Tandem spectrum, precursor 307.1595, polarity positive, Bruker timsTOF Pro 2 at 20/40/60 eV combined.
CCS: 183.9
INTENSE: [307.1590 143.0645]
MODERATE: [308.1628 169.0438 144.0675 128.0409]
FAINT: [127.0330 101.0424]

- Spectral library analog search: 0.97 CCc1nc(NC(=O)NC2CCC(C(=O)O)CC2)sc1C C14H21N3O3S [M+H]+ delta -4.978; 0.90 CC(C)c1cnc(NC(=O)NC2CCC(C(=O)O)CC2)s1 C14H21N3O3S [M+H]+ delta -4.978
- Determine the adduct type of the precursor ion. [M+H]+
- Candidate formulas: C15H22N4OS (+2.6 ppm), C17H23ClN2O (+7.6 ppm), C9H22ClF3N6 (-7.9 ppm); 27 CHNOPSFCl formulas within 10 ppm
- Molecular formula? C15H22N4OS
- Parent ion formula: C15H23N4OS+
- Predicted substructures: nitrile, urea, thiazole
- Translate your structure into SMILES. CCc1nc(NC(=O)NCC2CCC(C#N)CC2)sc1C
